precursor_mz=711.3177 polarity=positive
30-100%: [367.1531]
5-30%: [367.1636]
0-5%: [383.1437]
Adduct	[2M+Na]+
Neutral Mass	344.1649
Formula	C18H21FN4O2
Instrument	Bruker timsTOF Pro 2
Collision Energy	20/40/60 eV combined
Ccs	256.3
